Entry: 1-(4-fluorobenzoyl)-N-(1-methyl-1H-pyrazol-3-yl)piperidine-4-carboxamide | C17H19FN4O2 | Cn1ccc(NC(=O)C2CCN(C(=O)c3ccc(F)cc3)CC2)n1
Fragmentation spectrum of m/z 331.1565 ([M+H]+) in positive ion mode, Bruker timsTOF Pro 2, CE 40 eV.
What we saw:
95.030 : 14 [C6H4F+]
98.072 : 9 [C4H8N3+]
123.025 : 100 [C7H4FO+]
206.098 : 4 [C12H13FNO+]
Ion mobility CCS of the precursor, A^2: 173.2
